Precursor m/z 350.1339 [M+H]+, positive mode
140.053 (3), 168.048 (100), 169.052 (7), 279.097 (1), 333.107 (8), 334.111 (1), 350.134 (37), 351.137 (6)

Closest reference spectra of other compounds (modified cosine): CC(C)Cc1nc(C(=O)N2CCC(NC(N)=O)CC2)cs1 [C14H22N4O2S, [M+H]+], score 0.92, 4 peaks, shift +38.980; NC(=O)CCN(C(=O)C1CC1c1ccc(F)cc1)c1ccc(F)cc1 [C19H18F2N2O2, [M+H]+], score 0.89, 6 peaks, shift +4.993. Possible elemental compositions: C17H20FN3O2S (+1.7 ppm), C12H15N9O4 (+5.5 ppm), C15H19F4N3S (+8.7 ppm), C14H21ClF5NO (+9.9 ppm); 78 CHNOPSFCl formulas within 10 ppm. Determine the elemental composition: C17H20FN3O2S. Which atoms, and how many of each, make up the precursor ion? C17H21FN3O2S+. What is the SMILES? CCCc1nc(C)c(C(=O)N(CCC(N)=O)c2ccc(F)cc2)s1. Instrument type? Bruker timsTOF Pro 2. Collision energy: 20 eV. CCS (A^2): 179.6.
